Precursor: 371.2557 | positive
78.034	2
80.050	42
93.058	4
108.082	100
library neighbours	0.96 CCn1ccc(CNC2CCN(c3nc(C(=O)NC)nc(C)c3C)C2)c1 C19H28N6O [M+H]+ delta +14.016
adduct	[M+H]+
neutral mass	370.2481
formula	C20H30N6O
fragments	108.082 C7H10N+; 93.058 C6H7N+; 80.050 C5H6N+
smiles	CCn1ccc(CNC2CCN(c3nc(C(=O)N(C)C)nc(C)c3C)C2)c1
instrument	Bruker timsTOF Pro 2
collision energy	60 eV
ccs	194.2
